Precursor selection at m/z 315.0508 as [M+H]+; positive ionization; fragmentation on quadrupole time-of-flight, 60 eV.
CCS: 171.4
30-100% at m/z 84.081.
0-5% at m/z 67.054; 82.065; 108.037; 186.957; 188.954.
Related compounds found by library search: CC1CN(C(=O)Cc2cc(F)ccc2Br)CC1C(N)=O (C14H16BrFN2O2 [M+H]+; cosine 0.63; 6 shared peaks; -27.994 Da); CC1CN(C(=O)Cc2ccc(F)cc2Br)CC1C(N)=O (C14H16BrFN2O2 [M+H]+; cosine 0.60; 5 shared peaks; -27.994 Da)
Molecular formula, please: C13H16BrFN2O
MS2 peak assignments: 84.081 C5H10N+
Key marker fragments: 84.081 = tetrahydropyridinium (piperidine type)
Structure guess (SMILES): O=C(NCc1cc(F)cc(Br)c1)C1CCCCN1
